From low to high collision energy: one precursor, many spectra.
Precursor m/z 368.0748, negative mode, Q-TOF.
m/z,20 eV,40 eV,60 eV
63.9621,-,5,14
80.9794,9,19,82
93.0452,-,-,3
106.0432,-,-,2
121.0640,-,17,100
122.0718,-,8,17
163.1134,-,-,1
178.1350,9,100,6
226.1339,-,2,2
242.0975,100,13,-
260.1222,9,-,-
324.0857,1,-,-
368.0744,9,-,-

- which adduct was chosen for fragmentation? [M-H]-
- Elemental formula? C15H19N3O4S2
- Annotation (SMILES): c1(S(=O)(=O)Nc2cnn(CC(C)C)c2C2CC2)cc(C(=O)O)cs1
